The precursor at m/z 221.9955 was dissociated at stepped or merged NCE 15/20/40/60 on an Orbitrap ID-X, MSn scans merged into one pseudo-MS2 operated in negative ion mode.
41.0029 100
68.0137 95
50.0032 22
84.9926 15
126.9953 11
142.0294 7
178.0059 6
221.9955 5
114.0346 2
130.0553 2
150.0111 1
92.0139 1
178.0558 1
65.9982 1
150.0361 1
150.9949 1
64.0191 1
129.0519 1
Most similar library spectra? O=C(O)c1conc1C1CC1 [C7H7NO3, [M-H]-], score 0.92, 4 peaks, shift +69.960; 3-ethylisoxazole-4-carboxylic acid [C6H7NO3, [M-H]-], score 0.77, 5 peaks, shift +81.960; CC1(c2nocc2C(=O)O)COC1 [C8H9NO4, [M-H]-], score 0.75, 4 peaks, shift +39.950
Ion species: [M-H]-
Neutral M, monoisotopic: 223.0036
Which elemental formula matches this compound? C10H6ClNO3
SMILES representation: O=C(O)c1conc1-c1ccc(Cl)cc1
